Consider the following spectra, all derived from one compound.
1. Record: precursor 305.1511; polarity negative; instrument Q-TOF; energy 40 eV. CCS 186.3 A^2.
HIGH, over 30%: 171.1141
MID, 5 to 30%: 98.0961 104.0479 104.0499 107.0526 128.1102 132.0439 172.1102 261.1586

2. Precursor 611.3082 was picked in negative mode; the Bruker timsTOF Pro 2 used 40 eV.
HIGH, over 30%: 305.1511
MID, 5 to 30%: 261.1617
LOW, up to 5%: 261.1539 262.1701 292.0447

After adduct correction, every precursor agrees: 306.1584 from 305.1511 as [M-H]-; 306.1577 from 611.3082 as [2M-H]-.
What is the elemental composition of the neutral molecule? C16H22N2O4
Major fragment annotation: from the [M-H]- precursor, 128.1102 C7H14NO-; 107.0526 C7H7O-
SMILES: CCCC1CN(C(=O)NCc2ccc(C(=O)O)cc2)CCO1
